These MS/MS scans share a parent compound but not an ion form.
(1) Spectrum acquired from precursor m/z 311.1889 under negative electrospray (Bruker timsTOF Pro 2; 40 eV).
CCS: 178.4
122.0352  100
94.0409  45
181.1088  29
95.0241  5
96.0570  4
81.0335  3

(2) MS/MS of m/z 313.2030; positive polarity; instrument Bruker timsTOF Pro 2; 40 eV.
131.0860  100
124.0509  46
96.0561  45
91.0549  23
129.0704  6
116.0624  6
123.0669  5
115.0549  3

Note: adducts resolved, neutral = 312.1962 from 311.1889 as [M-H]-, 312.1957 from 313.2030 as [M+H]+.
Q: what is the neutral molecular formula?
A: C18H24N4O
Q: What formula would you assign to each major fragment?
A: from the [M+H]+ precursor, 131.0860 C10H11+, 129.0704 C10H9+, 124.0509 C5H6N3O+, 96.0561 C4H6N3+, 91.0549 C7H7+
Q: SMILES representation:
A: CCCN(C(=O)CCc1nnc[nH]1)C1CCc2ccccc2C1
Q: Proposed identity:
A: N-propyl-N-(1,2,3,4-tetrahydronaphthalen-2-yl)-3-(4H-1,2,4-triazol-3-yl)propanamide
